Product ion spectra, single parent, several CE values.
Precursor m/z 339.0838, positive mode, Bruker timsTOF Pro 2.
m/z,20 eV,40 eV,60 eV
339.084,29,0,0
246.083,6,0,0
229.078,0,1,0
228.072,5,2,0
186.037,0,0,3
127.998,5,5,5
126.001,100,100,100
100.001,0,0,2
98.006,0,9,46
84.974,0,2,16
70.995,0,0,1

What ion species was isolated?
[M+H]+
Key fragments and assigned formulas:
126.001 C5H4NOS+; 98.006 C4H4NS+
Elemental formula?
C15H18N2O3S2
Proposed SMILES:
CCN(C(=O)c1csc(C)n1)c1ccccc1S(=O)(=O)CC
